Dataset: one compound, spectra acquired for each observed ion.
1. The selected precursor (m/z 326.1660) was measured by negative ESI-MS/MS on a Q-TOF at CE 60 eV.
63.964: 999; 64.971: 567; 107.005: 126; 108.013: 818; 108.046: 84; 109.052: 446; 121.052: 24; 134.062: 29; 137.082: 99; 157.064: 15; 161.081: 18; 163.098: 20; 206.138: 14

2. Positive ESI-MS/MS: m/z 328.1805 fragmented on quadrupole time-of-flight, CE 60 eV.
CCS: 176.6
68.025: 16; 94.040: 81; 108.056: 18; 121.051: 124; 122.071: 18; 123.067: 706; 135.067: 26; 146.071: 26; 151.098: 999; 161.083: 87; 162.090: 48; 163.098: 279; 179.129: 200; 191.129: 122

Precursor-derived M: 327.1733 from 326.1660 as [M-H]-; 327.1732 from 328.1805 as [M+H]+.
1. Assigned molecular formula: C14H25N5O2S
2. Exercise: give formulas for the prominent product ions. from the [M+H]+ precursor, 179.129 C9H15N4+; 163.098 C8H11N4+; 151.098 C7H11N4+; 123.067 C5H7N4+; 121.051 C5H5N4+
3. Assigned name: 1-(5-cyclobutyl-4-ethyl-4H-1,2,4-triazol-3-yl)-N-ethylpyrrolidine-3-sulfonamide
4. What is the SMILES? CCNS(=O)(=O)C1CCN(c2nnc(C3CCC3)n2CC)C1
